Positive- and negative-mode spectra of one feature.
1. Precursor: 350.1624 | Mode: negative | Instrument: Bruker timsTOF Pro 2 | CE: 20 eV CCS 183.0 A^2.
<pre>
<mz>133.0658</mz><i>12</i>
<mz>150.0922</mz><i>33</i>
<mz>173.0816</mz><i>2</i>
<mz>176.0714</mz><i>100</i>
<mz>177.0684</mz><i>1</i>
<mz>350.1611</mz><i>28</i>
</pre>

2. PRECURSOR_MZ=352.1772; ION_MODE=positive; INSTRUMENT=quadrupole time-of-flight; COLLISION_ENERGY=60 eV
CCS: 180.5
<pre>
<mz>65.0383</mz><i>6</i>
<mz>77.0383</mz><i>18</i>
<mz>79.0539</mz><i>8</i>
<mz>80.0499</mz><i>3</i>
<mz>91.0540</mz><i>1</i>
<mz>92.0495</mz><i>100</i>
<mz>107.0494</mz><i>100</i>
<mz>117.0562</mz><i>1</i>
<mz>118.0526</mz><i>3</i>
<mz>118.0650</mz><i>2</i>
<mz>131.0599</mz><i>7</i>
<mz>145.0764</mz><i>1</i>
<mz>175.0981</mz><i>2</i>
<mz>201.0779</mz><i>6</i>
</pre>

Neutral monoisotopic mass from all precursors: 351.1697 from 350.1624 as [M-H]-, 351.1699 from 352.1772 as [M+H]+.
FORMULA	C19H21N5O2
FRAGMENTS	from the [M+H]+ precursor, 131.0599 C8H7N2+, 107.0494 C7H7O+, 92.0495 C6H6N+, 79.0539 C6H7+, 77.0383 C6H5+
SMILES	C(=O)(Nc1ccn(Cc2ccccn2)n1)NC(C)Cc1cccc(O)c1
